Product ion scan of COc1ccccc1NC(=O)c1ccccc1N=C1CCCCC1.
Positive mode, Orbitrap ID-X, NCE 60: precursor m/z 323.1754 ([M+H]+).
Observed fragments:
Ion m/z  RelativeIntensity
67.054  15
79.054  5
104.049  13
106.065  6
130.065  49
132.044  14
144.081  14
146.060  26
158.060  21
159.068  5
167.073  7
172.076  10
172.112  23
182.097  19
200.107  100
218.118  6
